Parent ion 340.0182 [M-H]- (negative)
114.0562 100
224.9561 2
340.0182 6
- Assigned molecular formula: C14H16BrNO4
- Assign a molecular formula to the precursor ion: C14H15BrNO4-
- Which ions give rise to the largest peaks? 114.0562 C5H8NO2-
- Assign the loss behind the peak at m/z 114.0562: C9H7BrO2
- Which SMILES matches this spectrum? COc1ccc(Br)cc1CC(=O)N(CC(=O)O)C1CC1
- Instrument: Bruker timsTOF Pro 2
- Energy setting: 20 eV
- Collision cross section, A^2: 181.4
